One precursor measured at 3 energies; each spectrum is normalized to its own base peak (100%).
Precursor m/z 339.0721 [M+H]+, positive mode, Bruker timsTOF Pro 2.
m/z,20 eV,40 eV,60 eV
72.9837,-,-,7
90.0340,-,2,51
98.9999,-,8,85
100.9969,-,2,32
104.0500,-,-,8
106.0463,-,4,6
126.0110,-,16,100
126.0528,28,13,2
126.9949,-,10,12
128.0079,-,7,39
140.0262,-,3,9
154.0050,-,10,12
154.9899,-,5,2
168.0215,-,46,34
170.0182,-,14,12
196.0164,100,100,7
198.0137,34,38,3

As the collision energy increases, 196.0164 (C9H7ClNO2+) gives way to 126.0110 (C6H5ClN+) as the dominant ion.
Assign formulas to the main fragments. 196.0164 C9H7ClNO2+, 168.0215 C8H7ClNO+, 154.0050 C7H5ClNO+, 126.0528 C4H7F3N+, 126.0110 C6H5ClN+, 90.0340 C6H4N+. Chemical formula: C13H14ClF3N2O3. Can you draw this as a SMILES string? CC(=O)Nc1ccc(Cl)c(C(=O)N(CCO)CC(F)(F)F)c1. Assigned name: 2-chloro-5-acetamido-N-(2-hydroxyethyl)-N-(2,2,2-trifluoroethyl)benzamide.
